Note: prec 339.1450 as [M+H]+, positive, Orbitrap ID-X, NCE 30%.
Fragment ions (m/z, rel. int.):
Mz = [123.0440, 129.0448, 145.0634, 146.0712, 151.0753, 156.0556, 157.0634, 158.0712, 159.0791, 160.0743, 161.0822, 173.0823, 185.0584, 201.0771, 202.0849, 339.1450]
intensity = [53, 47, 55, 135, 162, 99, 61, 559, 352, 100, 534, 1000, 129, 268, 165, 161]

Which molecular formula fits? C18H18N4O3
Predicted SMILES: CCOc1ccccc1OCC(=O)NN=C1N=C(N)c2ccccc21
